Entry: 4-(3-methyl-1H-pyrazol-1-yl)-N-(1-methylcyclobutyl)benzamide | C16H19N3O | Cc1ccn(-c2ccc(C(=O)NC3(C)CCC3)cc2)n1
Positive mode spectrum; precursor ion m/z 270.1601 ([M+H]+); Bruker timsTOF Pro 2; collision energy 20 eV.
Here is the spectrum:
159.092 <6>, 185.072 <25>, 202.098 <65>, 242.129 <7>, 270.161 <100>
